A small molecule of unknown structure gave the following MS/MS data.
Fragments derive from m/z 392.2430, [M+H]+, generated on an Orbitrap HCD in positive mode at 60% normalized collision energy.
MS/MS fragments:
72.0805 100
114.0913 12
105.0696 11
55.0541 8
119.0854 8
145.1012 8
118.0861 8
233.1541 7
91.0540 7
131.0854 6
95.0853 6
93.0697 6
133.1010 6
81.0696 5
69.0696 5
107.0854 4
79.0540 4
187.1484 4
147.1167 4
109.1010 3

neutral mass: 391.2359
fragments: 119.0854 C9H11+; 114.0913 C6H12NO+; 105.0696 C8H9+; 72.0805 C4H10N+; 55.0541 C4H7+
diagnostic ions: 72.0805 = valine immonium
formula: C22H33NO5
rdbe: 7
class: Organoheterocyclic compounds / Naphthofurans
np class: Terpenoids; Sesquiterpenoids; Drimane sesquiterpenoids
smiles: CC(=O)NC(C(=O)OC1CCC(C)(C)C2CC=C3C(=O)OCC3C12C)C(C)C
name: Berkedrimane A
